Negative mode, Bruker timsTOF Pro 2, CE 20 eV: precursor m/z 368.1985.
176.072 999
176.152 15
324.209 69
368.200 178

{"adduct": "[M-H]-", "formula": "C21H27N3O3", "neutral_losses": "CO2 (carbon dioxide) to 324.209", "smiles": "Cc1nn(CC(C)C)c(C)c1CC(=O)N1Cc2ccccc2CC1C(=O)O"}
